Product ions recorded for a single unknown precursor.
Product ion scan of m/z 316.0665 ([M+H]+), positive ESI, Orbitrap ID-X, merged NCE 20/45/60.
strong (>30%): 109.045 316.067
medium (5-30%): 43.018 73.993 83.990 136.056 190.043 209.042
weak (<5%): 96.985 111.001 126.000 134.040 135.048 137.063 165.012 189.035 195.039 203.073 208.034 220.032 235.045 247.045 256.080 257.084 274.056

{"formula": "C14H10FN5OS", "smiles": "c1(F)ccccc1Cc1nnc2sc(-c3cnoc3C)nn12"}
